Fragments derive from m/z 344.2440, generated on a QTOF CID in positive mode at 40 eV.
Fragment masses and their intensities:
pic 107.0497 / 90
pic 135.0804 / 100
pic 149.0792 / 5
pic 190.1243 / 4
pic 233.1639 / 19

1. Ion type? [M+H]+
2. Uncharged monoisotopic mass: 343.2372
3. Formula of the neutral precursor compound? C19H29N5O
4. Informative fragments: 107.0497 = hydroxybenzyl
5. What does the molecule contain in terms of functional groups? tertiary amine; benzene ring; piperazine
6. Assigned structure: CCOc1ccc(CN2CCN(Cc3nnc(C)n3CC)CC2)cc1
